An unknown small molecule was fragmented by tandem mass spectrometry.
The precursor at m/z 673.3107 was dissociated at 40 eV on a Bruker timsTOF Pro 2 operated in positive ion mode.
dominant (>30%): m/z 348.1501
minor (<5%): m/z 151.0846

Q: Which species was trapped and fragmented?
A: [2M+Na]+
Q: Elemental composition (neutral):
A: C16H21F2N3O2
Q: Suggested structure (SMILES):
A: c1(C(CC)NC(=O)NC2CCCCNC2=O)cc(F)ccc1F
Q: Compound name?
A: 3-[1-(2,5-difluorophenyl)propyl]-1-(2-oxoazepan-3-yl)urea
